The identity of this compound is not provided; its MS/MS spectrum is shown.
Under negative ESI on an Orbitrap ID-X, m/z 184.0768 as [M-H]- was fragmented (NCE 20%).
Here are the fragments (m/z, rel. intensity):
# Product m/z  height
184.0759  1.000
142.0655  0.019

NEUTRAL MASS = 185.0841
PRECURSOR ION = C12H10NO-
FORMULA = C12H11NO
RDBE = 8
GROUPS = ketone; benzene ring; indole
SMILES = CC(=O)C=Cc1c[nH]c2ccccc12
